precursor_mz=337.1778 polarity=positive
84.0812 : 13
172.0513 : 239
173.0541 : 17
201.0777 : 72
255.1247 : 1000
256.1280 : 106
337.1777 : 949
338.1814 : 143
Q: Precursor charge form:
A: [M+H]+
Q: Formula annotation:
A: C18H20N6O
Q: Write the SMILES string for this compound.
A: C1CCN(C(=O)c2cnn(-c3ccccc3)n2)CC1n1cc(C)cn1
Q: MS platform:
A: Bruker timsTOF Pro 2
Q: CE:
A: 20 eV
Q: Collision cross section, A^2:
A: 182.7
